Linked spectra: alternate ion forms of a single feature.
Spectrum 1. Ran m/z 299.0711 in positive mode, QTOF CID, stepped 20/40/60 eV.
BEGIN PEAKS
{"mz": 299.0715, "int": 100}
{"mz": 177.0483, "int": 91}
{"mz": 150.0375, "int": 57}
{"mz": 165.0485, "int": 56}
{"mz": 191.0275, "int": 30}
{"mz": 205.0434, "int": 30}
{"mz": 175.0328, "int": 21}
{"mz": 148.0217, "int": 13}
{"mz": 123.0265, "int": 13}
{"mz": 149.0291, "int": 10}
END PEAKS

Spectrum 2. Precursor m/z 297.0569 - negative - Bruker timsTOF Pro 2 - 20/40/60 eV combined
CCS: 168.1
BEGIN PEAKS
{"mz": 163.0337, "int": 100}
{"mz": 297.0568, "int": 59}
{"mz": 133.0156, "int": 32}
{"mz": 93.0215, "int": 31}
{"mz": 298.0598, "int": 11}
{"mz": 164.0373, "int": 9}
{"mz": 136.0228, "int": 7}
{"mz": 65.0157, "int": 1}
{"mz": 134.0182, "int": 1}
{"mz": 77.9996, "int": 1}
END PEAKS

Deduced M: 298.0638 from 299.0711 as [M+H]+; 298.0642 from 297.0569 as [M-H]-.
FORMULA: C13H10N6OS
FRAGMENTS: from the [M-H]- precursor, 163.0337 C8H7N2S-; 136.0228 C7H6NS-; 133.0156 C5HN4O-; 93.0215 C3HN4-
SMILES: Cc1ccc2nc(NC(=O)Cn3cnc(C#N)n3)sc2c1
